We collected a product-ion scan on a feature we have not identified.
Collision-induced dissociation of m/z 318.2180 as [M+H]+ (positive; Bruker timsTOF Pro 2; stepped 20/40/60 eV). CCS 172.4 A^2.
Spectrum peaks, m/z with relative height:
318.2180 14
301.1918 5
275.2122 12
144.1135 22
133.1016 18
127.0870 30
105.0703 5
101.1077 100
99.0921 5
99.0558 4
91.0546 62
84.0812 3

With [M+H]+ as the ion type, we get M = 318.2180 - 1.0073 = 317.2107.
A 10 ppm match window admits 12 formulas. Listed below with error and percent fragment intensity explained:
C11H27N9S -0.9 ppm, 74%
C18H27N3O2 +1.2 ppm, 100%
C11H24FN9O +6.1 ppm, 93%
C16H26F3N3 +9.0 ppm, 72%
C14H23N9 +9.7 ppm, 72%
Result: C18H27N3O2 explains the most MS/MS signal at +1.2 ppm, RDBE 7.
Formulas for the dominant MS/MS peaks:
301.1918 C18H25N2O2+, loss of ammonia (H3N)
275.2122 C17H27N2O+, loss of isocyanic acid (CHNO)
144.1135 C6H14N3O+, loss of C12H14O
133.1016 C10H13+, loss of C8H15N3O2
127.0870 C6H11N2O+, loss of C12H17NO
101.1077 C5H13N2+, loss of C13H15NO2
91.0546 C7H7+, loss of C11H21N3O2; benzyl/tropylium
Annotation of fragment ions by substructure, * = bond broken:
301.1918 *C(=O)N1CCCN(C(=O)CC(c2ccccc2)C(C)C)CC1
275.2122 *N1CCCN(C(=O)CC(c2ccccc2)C(C)C)CC1
144.1135 *N1CCCN(C(N)=O)CC1
133.1016 *C(c1ccccc1)C(C)C
Assigned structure CC(C)C(CC(=O)N1CCCN(C(N)=O)CC1)c1ccccc1; molecular formula C18H27N3O2.
